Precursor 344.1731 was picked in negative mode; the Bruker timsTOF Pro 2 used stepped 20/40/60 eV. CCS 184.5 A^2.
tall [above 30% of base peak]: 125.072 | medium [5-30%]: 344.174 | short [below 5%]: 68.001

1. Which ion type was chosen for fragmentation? [M-H]-
2. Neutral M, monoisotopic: 345.1801
3. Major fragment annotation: 125.072 C6H9N2O-
4. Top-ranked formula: C17H23N5O3
5. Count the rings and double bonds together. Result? 9
6. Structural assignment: CC(C)(C)c1nc(CN2CCN(C(=O)c3cccnc3O)CC2)no1
